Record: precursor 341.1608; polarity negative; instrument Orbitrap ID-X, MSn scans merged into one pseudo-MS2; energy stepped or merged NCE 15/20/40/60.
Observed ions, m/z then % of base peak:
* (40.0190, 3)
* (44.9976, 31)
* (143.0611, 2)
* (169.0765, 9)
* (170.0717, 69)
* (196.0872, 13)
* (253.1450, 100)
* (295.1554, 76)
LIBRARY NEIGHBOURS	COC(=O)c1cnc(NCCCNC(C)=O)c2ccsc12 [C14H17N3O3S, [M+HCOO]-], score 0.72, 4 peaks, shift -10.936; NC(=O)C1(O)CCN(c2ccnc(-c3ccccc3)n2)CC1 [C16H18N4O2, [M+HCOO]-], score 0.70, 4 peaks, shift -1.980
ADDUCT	[M+HCOO]-
CANDIDATE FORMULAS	C14H26F2O2S (+1.5 ppm), C9H24N6O3S (-1.6 ppm), C13H25FO6 (-3.1 ppm), C11H25ClN4O3 (+3.6 ppm), C17H20N4O (-3.8 ppm); 11 CHNOPSFCl formulas within 5 ppm
FORMULA	C17H20N4O
PRECURSOR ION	C18H21N4O3-
NEUTRAL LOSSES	CH2O2 (formic acid from the adduct) to 295.1554
NAME	1-{4-[(6-phenylpyrimidin-4-yl)amino]piperidin-1-yl}ethan-1-one
SMILES	CC(=O)N1CCC(Nc2cc(-c3ccccc3)ncn2)CC1
